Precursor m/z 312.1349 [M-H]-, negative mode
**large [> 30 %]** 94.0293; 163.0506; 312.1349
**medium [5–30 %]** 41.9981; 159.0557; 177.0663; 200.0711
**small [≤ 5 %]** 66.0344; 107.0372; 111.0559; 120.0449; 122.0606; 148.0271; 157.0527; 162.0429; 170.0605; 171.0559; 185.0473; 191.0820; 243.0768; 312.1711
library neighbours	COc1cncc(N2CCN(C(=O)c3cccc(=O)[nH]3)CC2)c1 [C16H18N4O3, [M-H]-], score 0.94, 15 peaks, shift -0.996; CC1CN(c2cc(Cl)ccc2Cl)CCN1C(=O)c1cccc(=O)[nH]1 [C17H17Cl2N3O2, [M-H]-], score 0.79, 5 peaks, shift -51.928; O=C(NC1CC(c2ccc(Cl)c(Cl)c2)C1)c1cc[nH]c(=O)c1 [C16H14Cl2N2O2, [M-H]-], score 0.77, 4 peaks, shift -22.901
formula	C17H19N3O3
diagnostic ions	41.9981 = cyanate
rdbe	10
smiles	COc1cccc(N2CCN(C(=O)c3cccc(=O)[nH]3)CC2)c1
instrument	Orbitrap ID-X
collision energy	merged NCE 20/30/60
